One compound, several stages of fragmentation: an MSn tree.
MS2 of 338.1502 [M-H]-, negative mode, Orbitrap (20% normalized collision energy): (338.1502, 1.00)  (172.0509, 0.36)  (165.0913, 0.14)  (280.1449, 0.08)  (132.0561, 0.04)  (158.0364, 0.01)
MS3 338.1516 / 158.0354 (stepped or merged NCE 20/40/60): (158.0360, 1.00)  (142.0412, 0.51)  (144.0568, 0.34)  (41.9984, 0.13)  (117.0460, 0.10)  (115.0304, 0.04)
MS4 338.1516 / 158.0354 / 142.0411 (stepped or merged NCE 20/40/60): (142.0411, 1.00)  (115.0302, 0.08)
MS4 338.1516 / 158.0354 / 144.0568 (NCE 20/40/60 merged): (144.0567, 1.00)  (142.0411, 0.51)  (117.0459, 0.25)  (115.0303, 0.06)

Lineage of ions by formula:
C19H20N3O3-, minus C11H16O2 gives C8H4N3O-, minus O gives C8H4N3-
Formula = C19H21N3O3
Name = N-(1H-benzimidazol-2-yl)-2-(3-butoxyphenoxy)acetamide
Smiles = CCCCOc1cccc(OCC(=O)Nc2nc3ccccc3[nH]2)c1
